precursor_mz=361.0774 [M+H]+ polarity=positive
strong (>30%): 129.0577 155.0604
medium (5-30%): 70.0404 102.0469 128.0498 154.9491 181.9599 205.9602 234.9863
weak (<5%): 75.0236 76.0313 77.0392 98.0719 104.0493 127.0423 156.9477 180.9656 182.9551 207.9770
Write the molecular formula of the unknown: C15H17BrN6. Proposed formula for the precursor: C15H18BrN6+. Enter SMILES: CCn1nncc1CNCc1cnn(-c2ccc(Br)cc2)c1. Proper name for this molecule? {[1-(4-bromophenyl)-1H-pyrazol-4-yl]methyl}[(1-ethyl-1H-1,2,3-triazol-5-yl)methyl]amine. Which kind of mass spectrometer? Bruker timsTOF Pro 2. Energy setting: 60 eV. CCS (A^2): 185.4.
